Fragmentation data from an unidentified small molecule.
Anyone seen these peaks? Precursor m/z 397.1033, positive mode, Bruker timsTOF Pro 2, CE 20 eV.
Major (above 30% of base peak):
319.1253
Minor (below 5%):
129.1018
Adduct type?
[M+H]+
Molecule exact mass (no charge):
396.0955
Elemental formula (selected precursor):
C18H19F2N2O4S+
Give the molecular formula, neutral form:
C18H18F2N2O4S
Note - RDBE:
10
Moieties:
lactam, methoxy, sulfonamide, benzene ring, aryl fluoride
Which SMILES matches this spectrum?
Fc1ccc(C(COC)NS(=O)(=O)c2ccc3c(c2)C(=O)NCC3)cc1F
